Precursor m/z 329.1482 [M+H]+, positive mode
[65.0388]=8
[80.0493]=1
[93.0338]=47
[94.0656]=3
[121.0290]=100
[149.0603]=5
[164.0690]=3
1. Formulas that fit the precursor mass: C14H24F3O3P (-1.8 ppm), C16H19F3N2O2 (+3.2 ppm), C21H19F3 (-9.0 ppm), C16H25O5P (-9.3 ppm); 49 CHNOPSFCl formulas within 10 ppm
2. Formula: C16H19F3N2O2
3. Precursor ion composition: C16H20F3N2O2+
4. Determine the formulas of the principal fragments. 149.0603 C9H9O2+; 121.0290 C7H5O2+; 94.0656 C6H8N+; 93.0338 C6H5O+; 65.0388 C5H5+
5. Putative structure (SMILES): CCOc1ccc(C(=O)NCC23CNCC2(C(F)(F)F)C3)cc1
6. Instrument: Bruker timsTOF Pro 2
7. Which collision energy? 60 eV
8. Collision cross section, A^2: 175.3
